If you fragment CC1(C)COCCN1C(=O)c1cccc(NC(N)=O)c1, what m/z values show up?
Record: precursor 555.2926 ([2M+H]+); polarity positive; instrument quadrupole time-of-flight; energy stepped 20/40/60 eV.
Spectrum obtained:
146.0244 -> 10 "C8H4NO2+"
163.0505 -> 31 "C8H7N2O2+"
189.0657 -> 25 "C10H9N2O2+"
206.0927 -> 50 "C10H12N3O2+"
207.0775 -> 3 "C10H11N2O3+"
278.1508 -> 100 "C14H20N3O3+"
